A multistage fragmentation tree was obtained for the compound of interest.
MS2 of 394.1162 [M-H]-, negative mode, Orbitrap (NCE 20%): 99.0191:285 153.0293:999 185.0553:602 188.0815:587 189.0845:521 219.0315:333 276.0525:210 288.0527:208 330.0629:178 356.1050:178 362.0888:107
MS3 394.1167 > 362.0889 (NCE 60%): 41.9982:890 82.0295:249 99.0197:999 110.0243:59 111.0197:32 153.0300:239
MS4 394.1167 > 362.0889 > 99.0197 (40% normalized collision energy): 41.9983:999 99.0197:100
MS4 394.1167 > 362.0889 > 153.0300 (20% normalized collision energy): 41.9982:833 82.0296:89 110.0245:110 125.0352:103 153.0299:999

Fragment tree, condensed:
C18H21ClN3O5- -(CH4O)-> C17H17ClN3O4- -(C14H14ClNO2)-> C3H3N2O2-
C18H21ClN3O5- -(CH4O)-> C17H17ClN3O4- -(C11H12ClNO)-> C6H5N2O3-
formula: C18H22ClN3O5
smiles: COC(=O)CCC(NC(=O)NCCc1c[nH]c2ccc(Cl)cc12)C(=O)OC
